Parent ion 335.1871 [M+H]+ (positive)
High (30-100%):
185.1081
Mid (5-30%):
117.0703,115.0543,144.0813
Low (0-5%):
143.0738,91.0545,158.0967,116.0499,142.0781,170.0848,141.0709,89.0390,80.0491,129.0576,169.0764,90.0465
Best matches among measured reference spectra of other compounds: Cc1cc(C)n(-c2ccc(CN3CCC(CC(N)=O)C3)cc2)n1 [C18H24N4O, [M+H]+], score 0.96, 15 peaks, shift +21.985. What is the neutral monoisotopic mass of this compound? 334.1794. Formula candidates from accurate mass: C14H27ClF4N2 (-0.2 ppm), C20H22N4O (+1.4 ppm), C9H25ClF2N8O (-2.9 ppm), C14H24F2N4O3 (-5.5 ppm); 33 CHNOPSFCl formulas within 10 ppm. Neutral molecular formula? C20H22N4O. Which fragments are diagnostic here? 91.0545 = benzyl/tropylium. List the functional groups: amide, aniline nitrogen, benzene ring, pyrazole. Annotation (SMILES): CNC(=O)c1ccccc1NCc1ccc(-n2nc(C)cc2C)cc1. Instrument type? Bruker timsTOF Pro 2. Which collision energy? 20/40/60 eV combined. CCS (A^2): 173.2.
